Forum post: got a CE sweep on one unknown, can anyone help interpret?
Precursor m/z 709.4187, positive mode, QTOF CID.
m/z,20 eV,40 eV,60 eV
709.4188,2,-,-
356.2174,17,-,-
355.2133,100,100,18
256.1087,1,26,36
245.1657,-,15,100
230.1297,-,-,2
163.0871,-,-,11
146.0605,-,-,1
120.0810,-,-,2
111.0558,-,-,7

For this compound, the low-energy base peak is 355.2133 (C20H27N4O2+) and the high-energy base peak is 245.1657 (C15H21N2O+).
ADDUCT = [2M+H]+
FRAGMENTS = 355.2133 C20H27N4O2+, 256.1087 C14H14N3O2+, 245.1657 C15H21N2O+, 163.0871 C9H11N2O+
FORMULA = C20H26N4O2
SMILES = Cc1cc(C(=O)NC2CCCCC2)ccc1NCc1nnc(C2CC2)o1
